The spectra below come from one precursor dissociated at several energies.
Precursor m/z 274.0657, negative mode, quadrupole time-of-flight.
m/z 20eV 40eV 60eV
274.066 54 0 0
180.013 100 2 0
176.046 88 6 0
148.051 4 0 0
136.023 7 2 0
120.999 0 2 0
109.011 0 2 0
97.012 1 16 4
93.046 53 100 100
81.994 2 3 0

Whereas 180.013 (C8H6NO2S-) is the most intense fragment under gentle conditions, 93.046 (C5H5N2-) prevails under harsh ones.
ADDUCT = [M-H]-
FRAGMENTS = 180.013 C8H6NO2S-; 176.046 C8H6N3O2-; 97.012 C5H5S-; 93.046 C5H5N2-
FORMULA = C13H13N3O2S
SMILES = Cc1ccc(C(=O)NCC(=O)Nc2ccncc2)s1
NAME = 2-[(5-methylthiophen-2-yl)formamido]-N-(pyridin-4-yl)acetamide
